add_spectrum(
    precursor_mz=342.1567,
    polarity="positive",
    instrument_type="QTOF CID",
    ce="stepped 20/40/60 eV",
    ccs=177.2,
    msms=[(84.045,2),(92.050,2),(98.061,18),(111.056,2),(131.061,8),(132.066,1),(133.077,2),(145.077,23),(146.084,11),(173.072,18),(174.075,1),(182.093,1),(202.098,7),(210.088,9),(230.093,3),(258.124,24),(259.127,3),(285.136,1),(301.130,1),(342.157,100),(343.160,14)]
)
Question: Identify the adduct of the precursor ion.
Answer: [M+H]+
Question: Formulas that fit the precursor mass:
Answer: C17H19N5O3 (+1.9 ppm), C12H20ClN9O (+4.4 ppm), C12H19F4N5O2 (+5.7 ppm), C16H23NO7 (+5.8 ppm); 44 CHNOPSFCl formulas within 10 ppm
Question: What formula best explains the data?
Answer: C17H19N5O3
Question: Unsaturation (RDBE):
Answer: 11
Question: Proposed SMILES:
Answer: Cc1nnc(C2CN(C(=O)Cn3c(C)nc4ccccc43)CCO2)o1
Question: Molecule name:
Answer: 1-[2-(5-methyl-1,3,4-oxadiazol-2-yl)morpholin-4-yl]-2-(2-methyl-1H-1,3-benzodiazol-1-yl)ethan-1-one
